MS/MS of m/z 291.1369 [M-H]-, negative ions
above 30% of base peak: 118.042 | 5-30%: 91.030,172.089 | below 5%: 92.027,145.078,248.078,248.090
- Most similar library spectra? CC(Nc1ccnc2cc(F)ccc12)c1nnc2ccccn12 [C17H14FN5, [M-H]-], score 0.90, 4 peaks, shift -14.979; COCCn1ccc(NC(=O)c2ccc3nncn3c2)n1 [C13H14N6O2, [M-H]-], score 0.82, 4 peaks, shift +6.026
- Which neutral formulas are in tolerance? C16H16N6 (+1.8 ppm), C8H20N8O2S (+4.1 ppm), C12H24N2O4S (-5.1 ppm), C20H20O2 (-7.4 ppm), C12H22ClFN4O (-8.4 ppm); 24 CHNOPSFCl formulas within 10 ppm
- From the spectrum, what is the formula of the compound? C16H16N6
- For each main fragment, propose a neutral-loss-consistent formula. 172.089 C10H10N3-, 118.042 C6H4N3-, 91.030 C5H3N2-
- Suggested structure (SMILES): CC(C)C(Nc1ccc(C#N)cn1)c1nnc2ccccn12
- MS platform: Bruker timsTOF Pro 2
- Collision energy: 40 eV
- Collision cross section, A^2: 171.1
